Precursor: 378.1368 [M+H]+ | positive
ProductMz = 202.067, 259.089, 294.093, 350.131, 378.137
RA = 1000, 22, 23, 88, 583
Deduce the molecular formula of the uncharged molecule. C20H16FN5O2
What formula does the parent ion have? C20H17FN5O2+
Sum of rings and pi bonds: 15
Structure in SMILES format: O=C(Cn1nnc2ccccc21)NCc1ccc(Oc2cccnc2)c(F)c1
Instrument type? Bruker timsTOF Pro 2
Which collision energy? 20 eV
Collision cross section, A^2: 179.3
